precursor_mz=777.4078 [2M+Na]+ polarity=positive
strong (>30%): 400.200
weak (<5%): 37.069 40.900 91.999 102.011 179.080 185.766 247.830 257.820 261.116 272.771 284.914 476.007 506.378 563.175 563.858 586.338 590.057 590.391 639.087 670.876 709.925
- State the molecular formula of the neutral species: C23H27N3O2
- Write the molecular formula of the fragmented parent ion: C46H54N6NaO4+
- Assign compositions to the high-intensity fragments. 400.200 C23H27N3NaO2+
- Identify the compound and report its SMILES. Cc1ccc(C(=O)N2CCCC(C(=O)Nc3cc4c(cn3)CCCC4)C2)cc1
- Instrument: Bruker timsTOF Pro 2
- Which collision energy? 20 eV
- CCS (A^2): 275.8
